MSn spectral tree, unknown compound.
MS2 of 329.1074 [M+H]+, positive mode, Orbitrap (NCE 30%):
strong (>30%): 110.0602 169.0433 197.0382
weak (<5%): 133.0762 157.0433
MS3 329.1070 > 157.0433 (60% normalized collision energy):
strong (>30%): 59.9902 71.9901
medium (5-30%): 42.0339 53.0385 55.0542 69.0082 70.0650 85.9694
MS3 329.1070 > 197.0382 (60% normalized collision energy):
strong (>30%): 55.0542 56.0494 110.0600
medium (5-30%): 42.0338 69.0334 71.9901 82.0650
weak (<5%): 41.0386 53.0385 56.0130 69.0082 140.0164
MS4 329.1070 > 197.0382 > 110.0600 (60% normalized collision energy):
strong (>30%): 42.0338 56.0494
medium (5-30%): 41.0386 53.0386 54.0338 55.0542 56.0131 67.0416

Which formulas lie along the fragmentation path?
C16H17N4O2S+ -(C10H8N2O)-> C6H9N2OS+
Neutral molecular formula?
C16H16N4O2S
Please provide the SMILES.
Cc1ccc(-c2noc(CSc3nc(=O)c(C)c(C)[nH]3)n2)cc1
